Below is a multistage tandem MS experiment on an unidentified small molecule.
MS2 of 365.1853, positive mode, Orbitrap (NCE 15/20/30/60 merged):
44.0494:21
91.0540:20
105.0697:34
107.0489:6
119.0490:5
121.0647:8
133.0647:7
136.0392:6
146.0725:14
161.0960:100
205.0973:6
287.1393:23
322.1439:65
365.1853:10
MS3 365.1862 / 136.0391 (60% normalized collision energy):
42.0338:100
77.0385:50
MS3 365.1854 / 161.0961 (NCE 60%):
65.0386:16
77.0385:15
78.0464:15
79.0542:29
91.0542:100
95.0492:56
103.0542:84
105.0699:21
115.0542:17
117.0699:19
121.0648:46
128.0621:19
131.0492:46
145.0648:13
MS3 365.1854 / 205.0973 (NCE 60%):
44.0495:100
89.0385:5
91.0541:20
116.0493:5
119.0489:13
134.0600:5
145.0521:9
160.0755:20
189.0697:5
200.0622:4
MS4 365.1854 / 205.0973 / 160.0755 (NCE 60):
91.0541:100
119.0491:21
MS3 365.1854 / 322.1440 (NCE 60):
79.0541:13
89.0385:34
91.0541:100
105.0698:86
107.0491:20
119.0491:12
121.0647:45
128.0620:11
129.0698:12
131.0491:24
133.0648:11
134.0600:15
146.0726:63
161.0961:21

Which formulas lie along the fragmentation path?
C22H25N2O3+, minus C11H12N2O2 gives C11H13O+
C22H25N2O3+, minus C11H12O gives C11H13N2O2+, minus CH3NO gives C10H10NO+
C22H25N2O3+, minus C2H5N gives C20H20NO3+
Q: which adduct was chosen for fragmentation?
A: [M+H]+
Q: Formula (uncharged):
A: C22H24N2O3
Q: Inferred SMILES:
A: COc1ccccc1C1(CNC(=O)C2CN(C)C(=O)c3ccccc32)CC1
